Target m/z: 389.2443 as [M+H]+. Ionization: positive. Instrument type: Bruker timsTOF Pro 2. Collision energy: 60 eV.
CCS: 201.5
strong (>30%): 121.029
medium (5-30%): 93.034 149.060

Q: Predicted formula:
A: C22H32N2O4
Q: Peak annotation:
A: 149.060 C9H9O2+; 121.029 C7H5O2+; 93.034 C6H5O+
Q: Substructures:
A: amide, alcohol, benzene ring, piperidine
Q: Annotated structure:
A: c1(OCC)ccc(C(=O)N2CCC(NC(=O)CC3(O)CCCCC3)CC2)cc1
